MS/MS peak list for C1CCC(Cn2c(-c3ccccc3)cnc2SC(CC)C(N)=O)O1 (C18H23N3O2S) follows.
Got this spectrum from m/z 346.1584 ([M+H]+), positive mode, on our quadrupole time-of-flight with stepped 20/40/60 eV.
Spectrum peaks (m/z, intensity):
  m/z=346.159 int=999 label=C18H24N3O2S+
  m/z=329.132 int=626 label=C18H21N2O2S+
  m/z=176.041 int=377 label=C9H8N2S+
  m/z=177.048 int=225 label=C9H9N2S+
  m/z=217.080 int=201 label=C12H13N2S+
  m/z=301.137 int=150 label=C17H21N2OS+
  m/z=261.105 int=118 label=C14H17N2OS+
  m/z=117.057 int=89
  m/z=175.033 int=89 label=C9H7N2S+
  m/z=85.065 int=79 label=C5H9O+
  m/z=259.090 int=79 label=C14H15N2OS+
  m/z=118.065 int=74
  m/z=245.075 int=57 label=C13H13N2OS+
  m/z=149.030 int=54
  m/z=331.132 int=52
  m/z=178.046 int=50
  m/z=144.071 int=35
  m/z=67.055 int=34 label=C5H7+
  m/z=148.022 int=33
  m/z=104.050 int=30
CCS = 181.2
